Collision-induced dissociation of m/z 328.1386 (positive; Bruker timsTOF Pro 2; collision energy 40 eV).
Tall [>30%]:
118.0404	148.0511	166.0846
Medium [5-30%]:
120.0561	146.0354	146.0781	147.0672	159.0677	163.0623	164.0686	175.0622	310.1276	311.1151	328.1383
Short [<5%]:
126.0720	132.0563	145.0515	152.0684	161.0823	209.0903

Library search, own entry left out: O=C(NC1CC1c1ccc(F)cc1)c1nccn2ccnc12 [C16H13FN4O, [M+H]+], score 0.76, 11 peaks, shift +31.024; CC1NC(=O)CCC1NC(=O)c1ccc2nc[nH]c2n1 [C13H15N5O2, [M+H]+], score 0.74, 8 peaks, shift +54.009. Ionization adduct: [M+H]+. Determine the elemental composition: C14H16F3N5O. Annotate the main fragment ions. 310.1276 C14H15F3N5+; 175.0622 C8H7N4O+; 166.0846 C7H11F3N+; 164.0686 C7H9F3N+; 148.0511 C7H6N3O+; 146.0354 C7H4N3O+; 120.0561 C6H6N3+; 118.0404 C6H4N3+. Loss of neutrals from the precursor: H2O (water) to 310.1276. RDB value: 8. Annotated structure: NCC1CN(C(=O)c2ncnc3[nH]ccc23)CCC1C(F)(F)F.
